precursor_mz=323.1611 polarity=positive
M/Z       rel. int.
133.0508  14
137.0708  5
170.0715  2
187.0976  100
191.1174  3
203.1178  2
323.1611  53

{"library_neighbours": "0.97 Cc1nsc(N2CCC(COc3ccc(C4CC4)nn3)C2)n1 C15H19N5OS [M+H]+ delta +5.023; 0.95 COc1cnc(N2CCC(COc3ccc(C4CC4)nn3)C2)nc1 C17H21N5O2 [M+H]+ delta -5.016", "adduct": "[M+H]+", "candidate_formulas": "C17H18N6O (-1.2 ppm), C16H28ClFOS (+1.5 ppm), C14H27O6P (-2.2 ppm); 18 CHNOPSFCl formulas within 5 ppm", "formula": "C17H18N6O", "fragments": "187.0976 C10H11N4+; 137.0708 C7H9N2O+; 133.0508 C6H5N4+", "rdbe": "12", "smiles": "C1C(COc2ccc(C3CC3)nn2)CCN1c1nccnc1C#N", "instrument": "Orbitrap ID-X", "collision_energy": "NCE 20"}
